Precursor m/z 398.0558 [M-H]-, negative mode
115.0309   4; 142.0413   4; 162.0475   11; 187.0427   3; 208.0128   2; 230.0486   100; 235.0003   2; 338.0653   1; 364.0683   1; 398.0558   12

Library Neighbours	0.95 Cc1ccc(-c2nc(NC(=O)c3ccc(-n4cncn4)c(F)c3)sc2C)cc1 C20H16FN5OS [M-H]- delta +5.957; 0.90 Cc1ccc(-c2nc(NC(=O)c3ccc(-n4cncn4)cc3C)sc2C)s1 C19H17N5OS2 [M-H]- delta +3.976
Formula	C18H14FN5OS2
Fragments	187.0427 C9H4FN4-, 162.0475 C8H5FN3-, 142.0413 C8H4N3-
Groups	amide, benzene ring, thiophene, thiazole, aryl fluoride
Smiles	Cc1ccc(-c2nc(NC(=O)c3ccc(-n4cncn4)c(F)c3)sc2C)s1
Instrument	Bruker timsTOF Pro 2
Collision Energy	40 eV
Ccs	199.6
